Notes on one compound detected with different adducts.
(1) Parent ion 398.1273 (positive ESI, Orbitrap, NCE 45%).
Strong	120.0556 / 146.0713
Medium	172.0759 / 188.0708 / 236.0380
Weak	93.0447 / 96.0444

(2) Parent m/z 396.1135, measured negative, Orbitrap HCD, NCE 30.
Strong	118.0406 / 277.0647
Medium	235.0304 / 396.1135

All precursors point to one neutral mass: 397.1200 from 398.1273 as [M+H]+; 397.1208 from 396.1135 as [M-H]-.
Give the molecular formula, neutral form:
C19H19N5O3S
Formula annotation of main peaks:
from the [M+H]+ precursor, 236.0380 C11H10NO3S+; 172.0759 C11H10NO+; 146.0713 C8H8N3+; 120.0556 C6H6N3+
Elucidated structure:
CC(NS(=O)(=O)c1cc2c3c(c1)CC(=O)N3CCC2)c1nnc2ccccn12
